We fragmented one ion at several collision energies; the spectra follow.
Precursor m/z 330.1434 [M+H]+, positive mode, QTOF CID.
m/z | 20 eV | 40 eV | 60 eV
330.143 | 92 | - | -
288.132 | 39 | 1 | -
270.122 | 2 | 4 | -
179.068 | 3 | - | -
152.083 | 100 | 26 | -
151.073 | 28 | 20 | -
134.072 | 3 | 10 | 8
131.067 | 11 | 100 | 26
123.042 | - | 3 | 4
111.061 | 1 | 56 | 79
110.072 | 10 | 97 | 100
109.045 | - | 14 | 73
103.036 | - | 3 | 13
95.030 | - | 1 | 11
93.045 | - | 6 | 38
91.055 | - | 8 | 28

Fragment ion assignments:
288.132 C13H17F3N3O+, 151.073 C7H10F3+, 134.072 C7H8N3+, 131.067 C7H9F2+, 111.061 C7H8F+, 110.072 C5H8N3+, 109.045 C7H6F+, 103.036 C5H5F2+
Which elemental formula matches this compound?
C15H18F3N3O2
Structural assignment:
CC(=O)Nc1cccnc1NC(=O)C1CCCC(C(F)(F)F)C1
